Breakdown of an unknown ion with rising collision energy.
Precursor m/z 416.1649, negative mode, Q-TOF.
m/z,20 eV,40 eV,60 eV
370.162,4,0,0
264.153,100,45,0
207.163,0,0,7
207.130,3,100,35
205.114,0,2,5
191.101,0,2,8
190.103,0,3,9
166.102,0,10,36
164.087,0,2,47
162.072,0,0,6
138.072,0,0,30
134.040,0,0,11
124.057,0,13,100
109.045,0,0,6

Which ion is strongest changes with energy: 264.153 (C14H19FN3O-) at the low end, 124.057 (C7H7FN-) at the high end.
{"adduct": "[M+HCOO]-", "formula": "C17H26FN3O3S", "smiles": "C1CCN(c2ccc(F)cc2C)CC1NC(=O)N(C)CCS(C)(=O)=O"}
